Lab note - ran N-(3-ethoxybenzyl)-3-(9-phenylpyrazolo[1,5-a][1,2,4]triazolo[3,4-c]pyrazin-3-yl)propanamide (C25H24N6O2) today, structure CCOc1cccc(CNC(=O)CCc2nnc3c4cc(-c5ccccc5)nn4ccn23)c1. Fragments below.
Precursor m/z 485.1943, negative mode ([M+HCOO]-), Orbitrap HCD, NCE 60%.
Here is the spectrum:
**30-100%** 288.088 [C16H10N5O-]; 234.077; 44.998
**5-30%** 264.088; 262.109; 260.093; 236.093; 209.083; 204.102; 192.056; 168.056
**0-5%** 290.104 [C16H12N5O-]; 287.080; 223.085; 212.057 [C10H6N5O-]; 208.074; 207.067; 182.071; 120.045 [C7H6NO-]; 65.014
